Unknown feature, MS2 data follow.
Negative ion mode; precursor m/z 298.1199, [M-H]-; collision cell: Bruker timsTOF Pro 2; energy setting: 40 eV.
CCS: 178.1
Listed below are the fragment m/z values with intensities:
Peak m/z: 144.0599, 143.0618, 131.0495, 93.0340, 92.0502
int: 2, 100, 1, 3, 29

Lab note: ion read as [M-H]-, so M = 298.1199 + 1.0073 = 299.1272 Da.
Within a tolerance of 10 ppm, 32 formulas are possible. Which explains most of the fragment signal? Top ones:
C16H17N3O3 +0.6 ppm, 100%
C14H19F2N3S +1.3 ppm, 100%
C12H13N9O +9.6 ppm, 100%
The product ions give C16H17N3O3 and C12H13N9O the same support; formula: C16H17N3O3 (+0.6 ppm, RDBE 10).
Proposed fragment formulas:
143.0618 C9H7N2-, loss of C7H9NO3
92.0502 C6H6N-, loss of C10H10N2O3
Structural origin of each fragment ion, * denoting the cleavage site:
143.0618 *c1cncn1-c1ccccc1
Name: 1-(1-phenyl-1H-imidazole-5-carbonyl)piperidine-3-carboxylic acid; Formula: C16H17N3O3; SMILES: O=C(O)C1CCCN(C(=O)c2cncn2-c2ccccc2)C1
